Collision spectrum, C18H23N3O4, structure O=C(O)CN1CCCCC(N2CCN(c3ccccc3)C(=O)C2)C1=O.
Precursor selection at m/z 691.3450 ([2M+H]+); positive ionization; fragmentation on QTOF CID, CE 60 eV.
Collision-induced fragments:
120.0813:8
132.0814:48
134.0967:19
142.0865:28
148.1005:6
187.1075:11
199.1080:16
211.1077:9
213.1237:27
243.1494:6
318.1815:100
CCS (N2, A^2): 249.8
